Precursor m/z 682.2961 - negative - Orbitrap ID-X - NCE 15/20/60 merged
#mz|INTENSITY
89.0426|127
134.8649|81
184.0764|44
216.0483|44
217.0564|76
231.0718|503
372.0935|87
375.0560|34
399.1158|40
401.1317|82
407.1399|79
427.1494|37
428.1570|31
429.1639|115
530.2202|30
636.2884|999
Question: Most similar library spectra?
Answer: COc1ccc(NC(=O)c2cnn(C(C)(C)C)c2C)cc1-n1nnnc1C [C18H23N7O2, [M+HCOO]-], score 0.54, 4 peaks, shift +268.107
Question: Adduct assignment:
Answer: [M+HCOO]-
Question: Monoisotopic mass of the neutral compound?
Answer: 637.2974
Question: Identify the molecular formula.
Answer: C38H43N3O4S
Question: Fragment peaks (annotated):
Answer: 636.2884 C38H42N3O4S-, 429.1639 C26H25N2O2S-, 89.0426 C4H9S-
Question: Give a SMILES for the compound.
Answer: CCOc1ccc(-c2ccc(Cn3c(CC(C)(C)C(=O)O)c(SC(C)(C)C)c4cc(OCc5ccc(C)cn5)ccc43)cc2)cn1
Question: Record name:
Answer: Fiboflapon
